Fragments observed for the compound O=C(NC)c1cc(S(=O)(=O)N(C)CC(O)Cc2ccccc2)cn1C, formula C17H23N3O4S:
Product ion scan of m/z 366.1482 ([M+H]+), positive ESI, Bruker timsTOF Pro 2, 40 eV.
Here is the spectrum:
80.0494	3	C5H6N+
91.0548	12	C7H7+
96.0453	4
117.0706	4	C9H9+
137.0713	10	C7H9N2O+
153.0666	100
201.0334	49
203.0311	4
